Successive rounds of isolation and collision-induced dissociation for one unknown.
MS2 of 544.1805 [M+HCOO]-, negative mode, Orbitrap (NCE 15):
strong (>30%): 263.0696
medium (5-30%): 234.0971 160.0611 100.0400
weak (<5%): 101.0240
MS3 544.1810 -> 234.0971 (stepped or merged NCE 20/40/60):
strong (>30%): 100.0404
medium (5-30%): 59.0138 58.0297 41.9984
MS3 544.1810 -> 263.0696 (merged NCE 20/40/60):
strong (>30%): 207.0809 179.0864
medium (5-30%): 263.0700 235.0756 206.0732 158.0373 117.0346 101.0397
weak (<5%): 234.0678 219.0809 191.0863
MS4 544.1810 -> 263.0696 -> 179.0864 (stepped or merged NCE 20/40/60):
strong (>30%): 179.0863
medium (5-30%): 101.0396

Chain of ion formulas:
C27H30NO11- -(C18H14O5)-> C9H16NO6-
C27H30NO11- -(C10H19NO8)-> C17H11O3- -(C3O3)-> C14H11-
Formula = C26H29NO9
Class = Organooxygen compounds / Carbohydrates and carbohydrate conjugates
Smiles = COCC1OC(OC2OC(=O)C(C(O)c3ccccc3)=C2c2ccccc2)C(NC(C)=O)C(O)C1O
